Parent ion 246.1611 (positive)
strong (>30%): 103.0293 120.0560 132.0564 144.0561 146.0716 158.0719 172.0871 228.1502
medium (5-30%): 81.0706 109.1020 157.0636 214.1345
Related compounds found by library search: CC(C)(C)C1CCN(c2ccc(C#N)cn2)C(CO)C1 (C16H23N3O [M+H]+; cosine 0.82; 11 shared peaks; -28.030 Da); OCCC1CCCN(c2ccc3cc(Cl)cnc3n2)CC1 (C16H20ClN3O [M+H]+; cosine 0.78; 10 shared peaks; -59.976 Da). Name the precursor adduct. [M+H]+. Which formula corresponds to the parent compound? C14H19N3O. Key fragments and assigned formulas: 228.1502 C14H18N3+, 158.0719 C9H8N3+, 144.0561 C8H6N3+, 132.0564 C7H6N3+, 120.0560 C6H6N3+. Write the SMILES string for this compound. CC1(C)CCC(CO)N(c2ccc(C#N)cn2)C1. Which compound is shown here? 6-[2-(hydroxymethyl)-5,5-dimethylpiperidin-1-yl]pyridine-3-carbonitrile. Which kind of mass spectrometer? Bruker timsTOF Pro 2. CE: 40 eV.
